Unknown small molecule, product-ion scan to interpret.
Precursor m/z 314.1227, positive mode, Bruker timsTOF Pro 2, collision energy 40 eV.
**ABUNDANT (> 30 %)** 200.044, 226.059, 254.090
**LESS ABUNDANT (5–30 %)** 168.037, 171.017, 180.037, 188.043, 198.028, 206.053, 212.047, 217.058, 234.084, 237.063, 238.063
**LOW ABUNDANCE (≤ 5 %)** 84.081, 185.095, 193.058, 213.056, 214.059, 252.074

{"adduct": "[M+H]+", "formula": "C13H14F3N5O", "groups": "aniline nitrogen, nitrile, urea, pyridine, piperidine, trifluoromethyl", "smiles": "c1(NC2CCCN(C(N)=O)C2)nc(C(F)(F)F)ccc1C#N"}
